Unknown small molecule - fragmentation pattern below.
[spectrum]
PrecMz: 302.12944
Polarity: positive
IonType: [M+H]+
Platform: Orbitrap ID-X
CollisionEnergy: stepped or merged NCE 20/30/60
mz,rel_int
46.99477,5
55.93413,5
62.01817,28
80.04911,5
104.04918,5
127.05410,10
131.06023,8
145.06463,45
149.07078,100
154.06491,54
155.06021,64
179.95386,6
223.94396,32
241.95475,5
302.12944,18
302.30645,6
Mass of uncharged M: 301.1215
Main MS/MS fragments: 154.06491 C11H8N+; 149.07078 C8H9N2O+; 131.06023 C8H7N2+; 127.05410 C10H7+; 104.04918 C7H6N+
Precursor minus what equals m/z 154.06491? C8H8N2O
Neutral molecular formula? C19H15N3O
Anyone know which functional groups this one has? nitrile; benzene ring; pyridine
Tentative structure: Cc1cc(C)n(N=Cc2ccc3ccccc3c2)c(=O)c1C#N
